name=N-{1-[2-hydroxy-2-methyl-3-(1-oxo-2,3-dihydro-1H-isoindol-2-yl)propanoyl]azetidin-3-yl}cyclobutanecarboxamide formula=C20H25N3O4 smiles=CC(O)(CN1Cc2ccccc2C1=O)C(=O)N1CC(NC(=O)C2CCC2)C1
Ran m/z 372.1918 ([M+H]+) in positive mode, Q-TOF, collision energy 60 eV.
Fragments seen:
strong (>30%): 91.055 119.050 134.061 146.061 172.076 190.087
medium (5-30%): 130.066 132.045
CCS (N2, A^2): 181.8
